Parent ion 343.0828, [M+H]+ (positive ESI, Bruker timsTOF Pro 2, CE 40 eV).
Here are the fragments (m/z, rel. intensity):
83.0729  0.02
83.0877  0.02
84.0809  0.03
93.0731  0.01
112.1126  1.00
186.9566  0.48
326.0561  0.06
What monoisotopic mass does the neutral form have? 342.0743. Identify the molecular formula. C15H20BrFN2O. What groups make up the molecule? amide, primary amine, benzene ring, piperidine, aryl fluoride, aryl bromide. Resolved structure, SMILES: C(C(=O)N1CCCC(C(C)N)C1)c1ccc(F)c(Br)c1.
